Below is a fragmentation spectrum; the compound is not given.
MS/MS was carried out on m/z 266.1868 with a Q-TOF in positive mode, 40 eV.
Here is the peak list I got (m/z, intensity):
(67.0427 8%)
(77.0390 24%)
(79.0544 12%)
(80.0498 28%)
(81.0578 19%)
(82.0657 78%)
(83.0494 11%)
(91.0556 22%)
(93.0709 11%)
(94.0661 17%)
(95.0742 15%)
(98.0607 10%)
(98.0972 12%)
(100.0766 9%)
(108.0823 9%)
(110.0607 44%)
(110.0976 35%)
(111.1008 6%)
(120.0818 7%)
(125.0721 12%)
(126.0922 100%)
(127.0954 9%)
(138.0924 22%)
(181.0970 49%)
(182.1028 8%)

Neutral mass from [M+H]+: 266.1868 - 1.0073 = 265.1795 Da.
The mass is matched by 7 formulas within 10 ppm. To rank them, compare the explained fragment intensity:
C14H23N3O2 +1.9 ppm, 87%
C7H20FN9O +7.7 ppm, 65%
C7H23N9S -0.7 ppm, 48%
C9H24ClN7 +5.1 ppm, 11%
C11H24FN3O3 -2.4 ppm, 4%
Highest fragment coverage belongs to C14H23N3O2, which deviates by +1.9 ppm and has RDBE 5.
With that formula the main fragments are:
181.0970 C9H13N2O2+, loss of C5H11N
138.0924 C8H12NO+, loss of C6H12N2O
126.0922 C7H12NO+, loss of C7H12N2O
110.0976 C7H12N+, loss of C7H12N2O2
110.0607 C6H8NO+, loss of C8H16N2O
94.0661 C6H8N+, loss of C8H16N2O2
82.0657 C5H8N+, loss of C9H16N2O2
81.0578 C5H7N+, loss of C9H17N2O2
80.0498 C5H6N+, loss of C9H18N2O2
Likely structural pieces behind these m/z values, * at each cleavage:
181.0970 *C(=O)NCc1c(CC)noc1CC
138.0924 *Cc1c(CC)noc1CC
126.0922 *c1c(CC)noc1CC
110.0607 *C(=O)NC1CC(C)C1
Pretty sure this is 1-[(3,5-diethyl-1,2-oxazol-4-yl)methyl]-3-(3-methylcyclobutyl)urea, C14H23N3O2, SMILES CCc1noc(CC)c1CNC(=O)NC1CC(C)C1.
